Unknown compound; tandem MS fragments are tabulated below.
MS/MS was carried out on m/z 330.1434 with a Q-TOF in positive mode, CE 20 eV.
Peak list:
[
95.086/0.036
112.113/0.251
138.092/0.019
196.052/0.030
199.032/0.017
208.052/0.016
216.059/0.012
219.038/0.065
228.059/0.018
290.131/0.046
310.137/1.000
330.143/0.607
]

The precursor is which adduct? [M+H]+
Ion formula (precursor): C15H19F3N3O2+
Main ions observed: 310.137 C15H18F2N3O2+; 290.131 C15H17FN3O2+; 219.038 C8H6F3N2O2+; 112.113 C7H14N+; 95.086 C7H11+
Q: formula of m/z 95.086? C7H11+
Which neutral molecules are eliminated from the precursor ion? FH (hydrogen fluoride) to 310.137
State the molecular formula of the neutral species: C15H18F3N3O2
Inferred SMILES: COc1ccc(NC(=O)N2CCC(C3CC3)C2)c(C(F)(F)F)n1
